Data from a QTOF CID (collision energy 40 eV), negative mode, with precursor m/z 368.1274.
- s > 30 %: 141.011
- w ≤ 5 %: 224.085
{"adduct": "[M-H]-", "formula": "C18H24ClNO5", "precursor_ion": "C18H23ClNO5-", "fragments": "141.011 C7H6ClO-", "groups": "carboxylic acid; amide; benzene ring; aryl chloride", "smiles": "Cc1ccc(Cl)c(OC(C)C(=O)N(CCC(=O)O)C2CCOCC2)c1"}
